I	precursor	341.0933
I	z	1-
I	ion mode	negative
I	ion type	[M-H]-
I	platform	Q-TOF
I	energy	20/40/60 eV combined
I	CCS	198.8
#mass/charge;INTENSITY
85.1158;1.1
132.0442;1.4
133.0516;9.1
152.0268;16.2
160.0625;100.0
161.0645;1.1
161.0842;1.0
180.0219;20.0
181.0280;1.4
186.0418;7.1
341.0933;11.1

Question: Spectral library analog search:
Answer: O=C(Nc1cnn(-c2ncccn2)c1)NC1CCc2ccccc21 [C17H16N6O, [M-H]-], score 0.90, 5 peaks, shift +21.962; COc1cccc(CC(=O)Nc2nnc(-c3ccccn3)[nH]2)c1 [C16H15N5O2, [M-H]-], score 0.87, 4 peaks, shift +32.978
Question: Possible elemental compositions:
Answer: C16H15ClN6O (+2.9 ppm), C12H20ClF5O3 (-4.5 ppm), C11H21ClFN4O3P (-5.3 ppm), C18H18N2O3S (-9.5 ppm); 89 CHNOPSFCl formulas within 10 ppm
Question: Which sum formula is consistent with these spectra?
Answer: C16H15ClN6O
Question: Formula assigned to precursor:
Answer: C16H14ClN6O-
Question: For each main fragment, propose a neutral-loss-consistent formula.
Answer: 186.0418 C8H4N5O-, 180.0219 C9H7ClNO-, 160.0625 C7H6N5-, 152.0268 C8H7ClN-
Question: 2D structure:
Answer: Cc1ccc(Cl)cc1CNC(=O)Nc1cnn(-c2ncccn2)c1
